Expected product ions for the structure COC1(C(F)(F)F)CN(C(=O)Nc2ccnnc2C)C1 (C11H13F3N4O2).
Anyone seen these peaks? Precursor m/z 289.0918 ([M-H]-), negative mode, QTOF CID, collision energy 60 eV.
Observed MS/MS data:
Strong, over 30%: 75.0053 [C3HF2-]; 99.0129; 108.0565 [C5H6N3-]; 133.0517 [C6H5N4-]; 134.0354 [C6H4N3O-]. Medium, 5 to 30%: 92.9967 [C3F3-]; 118.0402 [C6H4N3-]; 136.0527. Weak, up to 5%: 65.9983 [C3NO-]; 91.0303 [C5H3N2-]; 102.0177; 133.0208.
